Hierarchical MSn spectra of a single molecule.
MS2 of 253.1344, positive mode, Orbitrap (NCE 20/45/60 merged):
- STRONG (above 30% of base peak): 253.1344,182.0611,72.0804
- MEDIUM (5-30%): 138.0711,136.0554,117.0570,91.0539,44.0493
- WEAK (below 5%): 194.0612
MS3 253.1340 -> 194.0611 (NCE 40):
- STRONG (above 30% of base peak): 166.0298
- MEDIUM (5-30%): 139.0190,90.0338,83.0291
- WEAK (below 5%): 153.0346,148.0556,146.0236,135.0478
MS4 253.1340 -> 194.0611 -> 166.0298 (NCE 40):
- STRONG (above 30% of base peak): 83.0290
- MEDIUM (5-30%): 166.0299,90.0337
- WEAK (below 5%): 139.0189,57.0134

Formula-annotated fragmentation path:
C13H18FN2O2+ -(C3H9N)-> C10H9FNO2+ -(C2H4)-> C8H5FNO2+
ADDUCT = [M+H]+
FORMULA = C13H17FN2O2
NAME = 4-(4-ethylpiperazin-1-yl)-3-fluorobenzoic acid
SMILES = c1cc(C(=O)O)cc(F)c1N1CCN(CC)CC1
